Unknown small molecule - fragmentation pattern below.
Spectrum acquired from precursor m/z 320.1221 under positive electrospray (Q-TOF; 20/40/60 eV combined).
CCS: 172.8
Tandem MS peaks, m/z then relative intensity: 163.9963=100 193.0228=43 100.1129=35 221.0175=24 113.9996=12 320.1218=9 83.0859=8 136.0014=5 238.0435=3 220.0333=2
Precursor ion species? [M+H]+. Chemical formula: C13H16F3N3O3. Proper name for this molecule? N-cyclohexyl-2-{[5-(trifluoromethyl)-1,3-oxazol-4-yl]formamido}acetamide. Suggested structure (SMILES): O=C(CNC(=O)c1ncoc1C(F)(F)F)NC1CCCCC1.
